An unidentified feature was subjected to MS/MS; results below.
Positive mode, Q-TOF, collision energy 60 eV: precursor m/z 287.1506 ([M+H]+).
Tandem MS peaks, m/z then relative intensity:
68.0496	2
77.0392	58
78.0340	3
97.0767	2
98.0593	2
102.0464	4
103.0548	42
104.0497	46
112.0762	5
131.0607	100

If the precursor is [M+H]+, then M = 287.1506 - 1.0073 = 286.1433 Da.
Neutral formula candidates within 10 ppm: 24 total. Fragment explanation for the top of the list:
C8H18N10S -1.2 ppm, 98%
C15H18N4O2 +1.2 ppm, 100%
C8H15FN10O +6.6 ppm, 100%
C13H17F3N4 +9.8 ppm, 98%
Result: C15H18N4O2 (+1.2 ppm, RDBE 9). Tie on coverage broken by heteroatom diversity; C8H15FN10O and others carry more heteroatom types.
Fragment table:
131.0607 C8H7N2+, loss of C7H12N2O2
112.0762 C6H10NO+, loss of C9H9N3O
78.0340 C5H4N+, loss of C10H15N3O2
77.0392 C6H5+, loss of C9H14N4O2; phenyl
Give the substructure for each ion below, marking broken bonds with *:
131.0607 *Cn1ncc2ccccc21
112.0762 *CCOC1CNCC1*
Best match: O=C(Cn1ncc2ccccc21)N1CCOC2CNCC21 [C15H18N4O2]
